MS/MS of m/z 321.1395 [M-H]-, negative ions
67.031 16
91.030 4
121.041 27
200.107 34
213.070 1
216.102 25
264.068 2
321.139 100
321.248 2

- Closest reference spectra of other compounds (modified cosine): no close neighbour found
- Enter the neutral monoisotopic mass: 322.1463
- Possible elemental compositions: C23H18N2 (-0.7 ppm), C15H22N4O2S (+1.3 ppm), C11H22N4O7 (-6.4 ppm), C19H24ClFO (-9.9 ppm); 39 CHNOPSFCl formulas within 10 ppm
- MolecularFormula: C15H22N4O2S
- Main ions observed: 91.030 C5H3N2-, 67.031 C3H3N2-
- Name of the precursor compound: 6-(2-methylpropane-2-sulfonyl)-N-[3-(1H-pyrazol-1-yl)propyl]pyridin-3-amine
- Output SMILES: CC(C)(C)S(=O)(=O)c1ccc(NCCCn2cccn2)cn1
- Which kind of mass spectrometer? Bruker timsTOF Pro 2
- Which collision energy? 20/40/60 eV combined
- CCS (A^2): 180.8
